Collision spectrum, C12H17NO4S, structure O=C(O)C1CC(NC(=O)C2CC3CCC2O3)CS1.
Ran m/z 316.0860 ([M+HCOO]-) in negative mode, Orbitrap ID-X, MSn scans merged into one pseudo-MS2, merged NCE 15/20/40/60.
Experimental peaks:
Product m/z: 41.0031, 41.9984, 43.0188, 46.9960, 58.9960, 74.0069, 96.0455, 136.0767, 139.0765, 140.0717, 170.0645, 180.1029, 182.0644, 198.0593, 226.0908, 270.0809
height: 3, 10, 7, 3, 73, 15, 4, 2, 4, 40, 3, 25, 5, 19, 54, 100
